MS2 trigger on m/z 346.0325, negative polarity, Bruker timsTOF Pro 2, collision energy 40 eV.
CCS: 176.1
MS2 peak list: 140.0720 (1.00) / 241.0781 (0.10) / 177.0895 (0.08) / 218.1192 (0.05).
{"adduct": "[M-H]-", "formula": "C14H15ClFNO4S", "groups": "carboxylic acid; sulfonamide; benzene ring; pyrrolidine; aryl fluoride; aryl chloride", "smiles": "O=C(O)C1CC2CCC1N2S(=O)(=O)Cc1c(F)cccc1Cl"}
